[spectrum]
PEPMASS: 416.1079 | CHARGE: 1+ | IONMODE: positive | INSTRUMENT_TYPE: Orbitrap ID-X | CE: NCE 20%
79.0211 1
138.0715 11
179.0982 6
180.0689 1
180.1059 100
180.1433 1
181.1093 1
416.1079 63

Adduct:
[M+H]+
Candidate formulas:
C20H18FN3O4S (+1.0 ppm), C19H20ClF2NO5 (+2.0 ppm), C22H20Cl2FN3 (-2.9 ppm), C11H25Cl2F2N5O3S (-4.1 ppm), C13H23Cl2N5O6 (-4.6 ppm); 101 CHNOPSFCl formulas within 5 ppm
What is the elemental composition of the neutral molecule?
C20H18FN3O4S
Interpreted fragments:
179.0982 C10H12FN2+, 138.0715 C8H9FN+
Which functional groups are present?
aniline nitrogen; sulfonamide; benzene ring; piperazine; aryl fluoride
Can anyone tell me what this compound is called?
1-{4H-CHROMENO[3,4-D][1,2]OXAZOLE-8-SULFONYL}-4-(4-FLUOROPHENYL)PIPERAZINE
What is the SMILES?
O=S(=O)(c1ccc2c(c1)-c1oncc1CO2)N1CCN(c2ccc(F)cc2)CC1
